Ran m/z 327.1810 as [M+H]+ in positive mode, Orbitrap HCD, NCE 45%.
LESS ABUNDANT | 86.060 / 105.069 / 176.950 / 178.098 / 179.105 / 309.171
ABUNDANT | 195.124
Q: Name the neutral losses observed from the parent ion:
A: H2O (water) to 309.171
Q: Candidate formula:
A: C18H22N4O2
Q: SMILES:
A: c1(CNC(=O)CCc2ccccc2)nccc(N2CCOCC2)n1
